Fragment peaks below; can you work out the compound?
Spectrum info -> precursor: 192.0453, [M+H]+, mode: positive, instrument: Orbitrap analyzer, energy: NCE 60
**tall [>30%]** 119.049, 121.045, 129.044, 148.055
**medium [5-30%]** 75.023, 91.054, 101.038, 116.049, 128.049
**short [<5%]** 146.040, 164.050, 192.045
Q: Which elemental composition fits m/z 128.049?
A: C9H6N+
Q: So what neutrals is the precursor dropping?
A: CO (carbon monoxide) to 164.050; CO2 (carbon dioxide) to 148.055; CH2O2 (formic acid (or H2O + CO)) to 146.040
Q: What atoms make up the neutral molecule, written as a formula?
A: C10H6FNO2
Q: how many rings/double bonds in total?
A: 8
Q: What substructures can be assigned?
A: carboxylic acid, benzene ring, pyridine, aryl fluoride
Q: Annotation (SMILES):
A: O=C(O)c1c(F)ccc2ccncc12
Q: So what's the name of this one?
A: 7-fluoroisoquinoline-8-carboxylic acid
